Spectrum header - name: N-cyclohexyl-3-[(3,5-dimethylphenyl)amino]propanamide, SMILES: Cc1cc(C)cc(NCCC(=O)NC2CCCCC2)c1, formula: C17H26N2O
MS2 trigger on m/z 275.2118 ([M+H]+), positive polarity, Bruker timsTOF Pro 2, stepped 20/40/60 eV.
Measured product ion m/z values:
w (0-5%): 103.0548 [C8H7+], 107.0857 [C8H11+], 119.0735 [C8H9N+] | m (5-30%): 77.0395 [C6H5+], 79.0551 [C6H7+], 91.0548 [C7H7+], 105.0704 [C8H9+], 142.1233 [C8H16NO+], 275.2126 [C17H27N2O+] | s (30-100%): 134.0972 [C9H12N+]
Ion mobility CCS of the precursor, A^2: 177.6
